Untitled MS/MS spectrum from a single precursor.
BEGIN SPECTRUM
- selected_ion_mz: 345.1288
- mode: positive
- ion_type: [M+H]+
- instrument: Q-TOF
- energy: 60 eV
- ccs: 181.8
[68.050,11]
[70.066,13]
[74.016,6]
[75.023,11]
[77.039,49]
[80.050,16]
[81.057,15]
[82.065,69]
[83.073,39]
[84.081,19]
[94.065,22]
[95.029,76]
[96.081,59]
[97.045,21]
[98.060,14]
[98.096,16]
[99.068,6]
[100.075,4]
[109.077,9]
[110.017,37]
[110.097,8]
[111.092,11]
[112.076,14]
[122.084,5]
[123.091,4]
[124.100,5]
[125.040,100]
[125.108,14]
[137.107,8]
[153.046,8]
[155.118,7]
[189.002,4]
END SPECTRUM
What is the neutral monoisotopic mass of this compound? 344.1206. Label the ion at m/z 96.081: C6H10N+. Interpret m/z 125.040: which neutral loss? C8H16N2O3S. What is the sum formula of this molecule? C15H21FN2O4S. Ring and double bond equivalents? 6. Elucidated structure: COc1cc(S(=O)(=O)N2CCOC3CCN(C)CC32)ccc1F.
